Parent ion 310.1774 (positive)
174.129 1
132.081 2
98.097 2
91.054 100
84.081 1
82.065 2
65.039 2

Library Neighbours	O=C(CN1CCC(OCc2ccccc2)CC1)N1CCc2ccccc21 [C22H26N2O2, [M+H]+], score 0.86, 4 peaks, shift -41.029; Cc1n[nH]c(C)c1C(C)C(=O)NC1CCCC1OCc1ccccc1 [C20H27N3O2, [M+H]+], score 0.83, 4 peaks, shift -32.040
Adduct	[M+H]+
Candidate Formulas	C16H19N7 (-0.2 ppm), C13H20FN7O (-3.9 ppm), C15H23N3O4 (+4.1 ppm); 12 CHNOPSFCl formulas within 5 ppm
Formula	C16H19N7
Name	N-(1-benzylpiperidin-4-yl)tetrazolo[1,5-b]pyridazin-6-amine
Smiles	c1ccc(CN2CCC(Nc3ccc4nnnn4n3)CC2)cc1
Instrument	Orbitrap ID-X
Collision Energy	60% (normalized)
